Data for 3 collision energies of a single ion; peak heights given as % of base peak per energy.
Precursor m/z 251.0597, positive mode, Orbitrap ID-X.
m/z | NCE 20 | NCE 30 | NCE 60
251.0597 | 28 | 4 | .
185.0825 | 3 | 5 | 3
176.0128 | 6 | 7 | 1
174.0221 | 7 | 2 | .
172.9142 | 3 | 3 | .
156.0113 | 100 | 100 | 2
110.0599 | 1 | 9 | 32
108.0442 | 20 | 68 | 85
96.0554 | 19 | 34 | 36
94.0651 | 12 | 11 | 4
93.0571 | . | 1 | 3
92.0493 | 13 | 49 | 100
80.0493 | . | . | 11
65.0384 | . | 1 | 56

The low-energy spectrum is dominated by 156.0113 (C6H6NO2S+), the high-energy spectrum by 92.0493 (C6H6N+).
Question: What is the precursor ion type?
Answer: [M+H]+
Question: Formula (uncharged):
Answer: C10H10N4O2S
Question: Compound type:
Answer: Benzenoids > Benzene and substituted derivatives > Benzenesulfonamides
Question: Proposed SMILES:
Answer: Nc1ccc(S(=O)(=O)Nc2ncccn2)cc1
Question: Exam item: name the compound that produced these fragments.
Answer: sulfadiazine
